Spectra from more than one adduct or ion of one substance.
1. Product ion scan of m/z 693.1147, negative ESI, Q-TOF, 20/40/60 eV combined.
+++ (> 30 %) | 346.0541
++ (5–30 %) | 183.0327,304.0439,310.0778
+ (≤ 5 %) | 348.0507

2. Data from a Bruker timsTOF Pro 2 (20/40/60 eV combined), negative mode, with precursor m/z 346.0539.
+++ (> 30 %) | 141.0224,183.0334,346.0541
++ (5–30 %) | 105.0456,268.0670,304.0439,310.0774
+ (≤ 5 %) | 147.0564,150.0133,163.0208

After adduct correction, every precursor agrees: 347.0610 from 693.1147 as [2M-H]-, 347.0612 from 346.0539 as [M-H]-.
{"formula": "C15H14ClN5OS", "fragments": "from the [M-H]- precursor, 310.0774 C15H12N5OS-; 304.0439 C13H11ClN5S-; 183.0334 C8H8ClN2O-; 141.0224 C6H6ClN2-; 105.0456 C6H5N2-", "name": "N-[4-chloro-3-({[3-(thiophen-2-yl)-1H-1,2,4-triazol-5-yl]methyl}amino)phenyl]acetamide", "smiles": "CC(=O)Nc1ccc(Cl)c(NCc2nc(-c3cccs3)n[nH]2)c1"}
